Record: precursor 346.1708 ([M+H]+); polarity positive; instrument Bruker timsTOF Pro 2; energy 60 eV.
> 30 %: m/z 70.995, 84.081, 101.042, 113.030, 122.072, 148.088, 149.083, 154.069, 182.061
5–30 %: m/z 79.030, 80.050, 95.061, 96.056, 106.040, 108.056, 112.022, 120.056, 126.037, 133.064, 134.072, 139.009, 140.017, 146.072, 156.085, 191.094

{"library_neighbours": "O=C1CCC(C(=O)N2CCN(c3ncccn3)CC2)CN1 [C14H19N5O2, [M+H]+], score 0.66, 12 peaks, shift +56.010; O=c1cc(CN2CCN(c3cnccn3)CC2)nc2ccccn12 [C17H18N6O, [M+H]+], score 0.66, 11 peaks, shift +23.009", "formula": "C17H23N5OS", "fragments": "154.069 C8H12NS+; 149.083 C7H9N4+; 122.072 C6H8N3+", "smiles": "CCCCc1nc(C)c(C(=O)N2CCN(c3ncccn3)CC2)s1"}
